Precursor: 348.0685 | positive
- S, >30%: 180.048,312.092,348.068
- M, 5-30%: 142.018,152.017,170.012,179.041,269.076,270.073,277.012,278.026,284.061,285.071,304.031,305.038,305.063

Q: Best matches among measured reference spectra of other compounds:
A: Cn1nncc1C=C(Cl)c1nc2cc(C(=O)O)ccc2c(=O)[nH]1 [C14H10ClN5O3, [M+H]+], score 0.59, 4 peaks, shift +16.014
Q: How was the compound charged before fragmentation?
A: [M+H]+
Q: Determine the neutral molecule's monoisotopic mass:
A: 347.0608
Q: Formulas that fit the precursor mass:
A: C10H17ClF2N3O4P (-0.3 ppm), C7H16Cl2FN9S (+0.5 ppm), C15H14ClN5OS (+1.3 ppm), C13H7F6N5 (+1.9 ppm), C8H10F5N7OS (+7.1 ppm); 102 CHNOPSFCl formulas within 10 ppm
Q: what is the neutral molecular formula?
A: C15H14ClN5OS
Q: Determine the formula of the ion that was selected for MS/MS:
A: C15H15ClN5OS+
Q: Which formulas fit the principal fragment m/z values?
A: 312.092 C15H14N5OS+, 285.071 C13H11N5OS+, 284.061 C13H10N5OS+, 278.026 C11H9ClN5S+
Q: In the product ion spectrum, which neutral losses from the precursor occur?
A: ClH (hydrogen chloride) to 312.092
Q: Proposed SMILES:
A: c12c3c(sc1nc(C(Cl)=Cc1cnn(C)n1)[nH]c2=O)CCCC3
Q: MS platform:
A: Bruker timsTOF Pro 2
Q: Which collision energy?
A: 40 eV
Q: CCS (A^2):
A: 180.5
